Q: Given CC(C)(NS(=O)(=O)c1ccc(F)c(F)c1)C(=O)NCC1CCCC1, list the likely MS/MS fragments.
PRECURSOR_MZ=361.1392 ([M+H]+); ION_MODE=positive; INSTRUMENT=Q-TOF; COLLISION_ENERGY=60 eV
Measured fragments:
(83.0864,8%) <C6H11+>
(113.0202,100%) <C6H3F2+>
(131.0308,2%)
(132.9921,4%)
(140.1439,12%) <C9H18N+>
(141.0264,32%)
(160.9870,3%) <C6H3F2OS+>
(176.9820,7%) <C6H3F2O2S+>
Ion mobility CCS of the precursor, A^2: 185.2
